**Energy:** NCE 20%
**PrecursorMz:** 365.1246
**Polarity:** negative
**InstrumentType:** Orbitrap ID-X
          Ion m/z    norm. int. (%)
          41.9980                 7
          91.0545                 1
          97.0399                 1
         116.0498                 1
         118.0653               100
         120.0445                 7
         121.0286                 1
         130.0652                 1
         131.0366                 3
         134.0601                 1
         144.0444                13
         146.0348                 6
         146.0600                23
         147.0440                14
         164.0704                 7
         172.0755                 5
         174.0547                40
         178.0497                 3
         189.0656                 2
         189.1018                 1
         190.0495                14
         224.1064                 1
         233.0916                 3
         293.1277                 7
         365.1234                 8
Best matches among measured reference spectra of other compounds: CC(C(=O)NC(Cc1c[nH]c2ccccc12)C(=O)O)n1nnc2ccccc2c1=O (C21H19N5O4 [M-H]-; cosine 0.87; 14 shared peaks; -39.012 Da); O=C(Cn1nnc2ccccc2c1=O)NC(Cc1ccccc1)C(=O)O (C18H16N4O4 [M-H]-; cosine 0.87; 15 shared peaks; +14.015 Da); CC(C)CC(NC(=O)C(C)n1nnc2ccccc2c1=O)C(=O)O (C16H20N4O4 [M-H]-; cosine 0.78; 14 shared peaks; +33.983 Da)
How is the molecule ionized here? [M-H]-
What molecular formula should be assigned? C19H18N4O4
Precursor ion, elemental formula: C19H17N4O4-
What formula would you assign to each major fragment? 146.0600 C9H8NO-; 146.0348 C7H4N3O-; 144.0444 C9H6NO-; 118.0653 C8H8N-; 41.9980 CNO-
Anything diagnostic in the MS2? 41.9980 = cyanate
Detected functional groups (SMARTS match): carboxylic acid, amide, benzene ring
Inferred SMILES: N(C(=O)C(C)n1nnc2ccccc2c1=O)C(Cc1ccccc1)C(=O)O
